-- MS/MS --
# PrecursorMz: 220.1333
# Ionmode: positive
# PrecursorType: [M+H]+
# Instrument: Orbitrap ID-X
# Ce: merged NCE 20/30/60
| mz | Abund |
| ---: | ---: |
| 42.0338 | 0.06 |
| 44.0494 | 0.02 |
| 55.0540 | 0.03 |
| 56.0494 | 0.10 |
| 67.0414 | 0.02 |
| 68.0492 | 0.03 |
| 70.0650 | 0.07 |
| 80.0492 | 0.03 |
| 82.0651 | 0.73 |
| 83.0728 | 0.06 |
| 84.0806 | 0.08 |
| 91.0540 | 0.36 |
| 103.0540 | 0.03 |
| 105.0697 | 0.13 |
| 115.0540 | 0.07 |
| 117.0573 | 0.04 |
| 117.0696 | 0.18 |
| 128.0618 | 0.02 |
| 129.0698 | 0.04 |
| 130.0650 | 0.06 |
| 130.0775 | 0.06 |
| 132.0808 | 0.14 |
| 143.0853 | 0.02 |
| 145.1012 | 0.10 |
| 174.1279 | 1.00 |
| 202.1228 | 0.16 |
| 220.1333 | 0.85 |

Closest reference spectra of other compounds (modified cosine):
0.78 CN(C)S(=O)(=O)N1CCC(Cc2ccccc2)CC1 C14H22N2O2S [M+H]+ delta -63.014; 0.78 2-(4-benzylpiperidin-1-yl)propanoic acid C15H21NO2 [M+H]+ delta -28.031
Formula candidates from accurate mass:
C13H17NO2 (+0.4 ppm), C6H17N7S (-2.7 ppm), C8H18ClN5 (+4.3 ppm), C10H18FNO3 (-4.8 ppm)
What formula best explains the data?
C13H17NO2
What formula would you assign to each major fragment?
202.1228 C13H16NO+, 174.1279 C12H16N+, 117.0696 C9H9+, 91.0540 C7H7+, 82.0651 C5H8N+
Diagnostic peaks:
91.0540 = benzyl/tropylium; 84.0806 = tetrahydropyridinium (piperidine type)
Calc. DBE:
6
Present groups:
carboxylic acid, secondary amine, benzene ring, piperidine
What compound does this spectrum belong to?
a-Phenyl-4-piperidineacetic acid
What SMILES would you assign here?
C1CNCCC1C(C(=O)O)c1ccccc1
